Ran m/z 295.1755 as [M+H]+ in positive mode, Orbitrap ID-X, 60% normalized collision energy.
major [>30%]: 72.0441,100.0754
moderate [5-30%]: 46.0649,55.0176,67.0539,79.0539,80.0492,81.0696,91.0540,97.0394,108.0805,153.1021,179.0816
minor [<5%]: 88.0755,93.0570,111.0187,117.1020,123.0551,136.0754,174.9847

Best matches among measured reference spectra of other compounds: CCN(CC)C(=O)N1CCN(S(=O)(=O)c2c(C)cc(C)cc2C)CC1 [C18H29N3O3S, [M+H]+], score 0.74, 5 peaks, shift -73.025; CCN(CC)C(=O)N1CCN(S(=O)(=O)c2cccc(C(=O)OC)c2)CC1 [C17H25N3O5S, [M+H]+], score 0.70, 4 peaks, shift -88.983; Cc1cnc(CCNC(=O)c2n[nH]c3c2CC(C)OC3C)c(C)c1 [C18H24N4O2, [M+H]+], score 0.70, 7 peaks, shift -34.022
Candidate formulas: C8H23N8O2P (+0.2 ppm), C13H26O7 (+1.3 ppm), C14H25ClF2N2 (+2.7 ppm), C14H22N4O3 (-3.3 ppm); 7 CHNOPSFCl formulas within 5 ppm
Elemental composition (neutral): C14H22N4O3
List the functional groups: amide, urea
Which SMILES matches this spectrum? CN(C)C(=O)CCNC(=O)Nc1noc2c1CCCCC2
